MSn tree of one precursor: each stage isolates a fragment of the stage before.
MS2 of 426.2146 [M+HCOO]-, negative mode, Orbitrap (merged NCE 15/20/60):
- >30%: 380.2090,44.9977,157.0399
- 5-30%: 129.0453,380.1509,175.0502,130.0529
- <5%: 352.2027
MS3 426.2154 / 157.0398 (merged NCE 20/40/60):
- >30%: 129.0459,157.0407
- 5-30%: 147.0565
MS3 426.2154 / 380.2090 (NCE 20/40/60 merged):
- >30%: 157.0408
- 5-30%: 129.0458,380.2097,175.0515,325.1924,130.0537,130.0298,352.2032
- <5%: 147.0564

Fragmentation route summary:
C22H28N5O4-, minus CH2O2 gives C21H26N5O2-
Formula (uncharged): C21H27N5O2. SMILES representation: CC1(C)CN(C(=O)Cc2ccc(-n3cnnn3)cc2)CC2(CC3CCC2C3)O1.
